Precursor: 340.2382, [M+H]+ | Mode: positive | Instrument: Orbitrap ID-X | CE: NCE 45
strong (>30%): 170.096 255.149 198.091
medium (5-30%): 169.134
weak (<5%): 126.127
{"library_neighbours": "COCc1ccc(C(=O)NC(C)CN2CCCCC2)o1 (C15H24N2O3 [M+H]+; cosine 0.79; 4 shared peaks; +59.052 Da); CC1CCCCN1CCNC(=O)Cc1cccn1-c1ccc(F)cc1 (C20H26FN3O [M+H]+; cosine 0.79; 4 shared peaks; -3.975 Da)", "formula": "C21H29N3O", "smiles": "Cc1ccc(-n2cccc2CC(=O)NCCCN2CCCCC2)cc1", "name": "2-[1-(4-METHYLPHENYL)-1H-PYRROL-2-YL]-N-[3-(PIPERIDIN-1-YL)PROPYL]ACETAMIDE"}
